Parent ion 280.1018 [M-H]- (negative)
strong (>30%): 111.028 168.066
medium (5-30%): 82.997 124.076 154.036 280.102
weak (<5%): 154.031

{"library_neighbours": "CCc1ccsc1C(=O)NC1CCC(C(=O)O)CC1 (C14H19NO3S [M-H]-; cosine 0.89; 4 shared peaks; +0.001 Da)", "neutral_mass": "281.1086", "candidate_formulas": "C14H19NO3S (+1.8 ppm), C11H20FNO4S (-2.2 ppm), C10H19NO8 (-7.1 ppm), C13H22Cl2FN (-8.0 ppm); 19 CHNOPSFCl formulas within 10 ppm", "formula": "C14H19NO3S", "rdbe": "6", "groups": "carboxylic acid; amide; thiophene", "smiles": "CCc1ccsc1C(=O)NC1CCCCC1C(=O)O", "instrument": "Bruker timsTOF Pro 2", "collision_energy": "40 eV", "ccs": "167.9"}
